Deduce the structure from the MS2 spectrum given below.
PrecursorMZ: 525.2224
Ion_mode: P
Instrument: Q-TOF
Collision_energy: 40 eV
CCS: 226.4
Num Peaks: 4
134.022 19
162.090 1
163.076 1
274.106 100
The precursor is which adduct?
[2M+Na]+
Neutral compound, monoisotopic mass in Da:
251.1158
Peak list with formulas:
274.106 C13H17NNaO4+; 134.022 C5H5NNaO2+
Propose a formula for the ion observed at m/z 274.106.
C13H17NNaO4+
Molecular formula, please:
C13H17NO4
Predicted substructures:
carboxylic acid; amide; furan
Putative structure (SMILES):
o1cccc1C(=O)NC1(CC(=O)O)CCCCC1
